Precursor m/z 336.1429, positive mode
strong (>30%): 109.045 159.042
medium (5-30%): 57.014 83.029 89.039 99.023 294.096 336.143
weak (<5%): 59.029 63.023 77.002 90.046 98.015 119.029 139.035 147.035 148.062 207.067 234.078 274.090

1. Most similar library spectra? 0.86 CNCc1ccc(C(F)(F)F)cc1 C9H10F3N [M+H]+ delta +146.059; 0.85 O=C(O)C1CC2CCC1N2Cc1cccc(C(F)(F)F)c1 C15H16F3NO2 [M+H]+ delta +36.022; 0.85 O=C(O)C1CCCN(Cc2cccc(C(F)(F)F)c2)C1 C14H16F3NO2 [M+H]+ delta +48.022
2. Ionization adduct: [M+H]+
3. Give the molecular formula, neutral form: C16H16F3N5
4. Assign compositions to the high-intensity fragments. 294.096 C13H11F3N5+, 274.090 C13H10F2N5+, 159.042 C8H6F3+, 109.045 C7H6F+, 89.039 C7H5+
5. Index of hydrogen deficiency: 10
6. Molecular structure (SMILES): CC(C)n1cnc2c(NCc3cccc(C(F)(F)F)c3)ncnc21
7. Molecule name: Longdaysin
8. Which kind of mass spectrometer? Orbitrap ID-X, MSn scans merged into one pseudo-MS2
9. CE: NCE 20/40/45/60 merged
